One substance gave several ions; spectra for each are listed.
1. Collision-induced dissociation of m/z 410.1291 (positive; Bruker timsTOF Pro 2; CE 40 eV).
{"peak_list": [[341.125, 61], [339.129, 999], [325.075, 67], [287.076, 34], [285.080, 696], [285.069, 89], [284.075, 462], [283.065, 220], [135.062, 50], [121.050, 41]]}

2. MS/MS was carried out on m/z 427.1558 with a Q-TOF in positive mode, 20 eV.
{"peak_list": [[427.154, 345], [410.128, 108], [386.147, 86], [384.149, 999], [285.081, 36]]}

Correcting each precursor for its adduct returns 426.1484 from 410.1291 as [M+H-NH3]+, 426.1485 from 427.1558 as [M+H]+.
Formula	C20H22N6O3S
Fragments	from the [M+H]+ precursor, 410.128 C20H20N5O3S+; 384.149 C19H22N5O2S+; 285.081 C14H13N4OS+
Smiles	COc1ccc(-n2c(SC(C(=O)NC(N)=O)C(C)C)nnc2-c2ccncc2)cc1
